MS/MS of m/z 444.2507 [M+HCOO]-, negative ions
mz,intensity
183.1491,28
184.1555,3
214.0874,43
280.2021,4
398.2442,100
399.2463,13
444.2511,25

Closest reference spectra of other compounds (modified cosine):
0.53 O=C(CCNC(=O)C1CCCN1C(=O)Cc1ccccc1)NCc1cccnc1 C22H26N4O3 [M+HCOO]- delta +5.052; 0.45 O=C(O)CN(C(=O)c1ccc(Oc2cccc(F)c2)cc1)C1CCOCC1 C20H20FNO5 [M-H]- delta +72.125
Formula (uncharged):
C23H33N3O3
Which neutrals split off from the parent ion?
CH2O2 (formic acid from the adduct) to 398.2442
Resolved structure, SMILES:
CCCC(=O)NCC1CCCN(C(=O)C2CCCN2C(=O)Cc2ccccc2)C1
Instrument:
Bruker timsTOF Pro 2
Energy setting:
20/40/60 eV combined
Collision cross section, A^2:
206.4
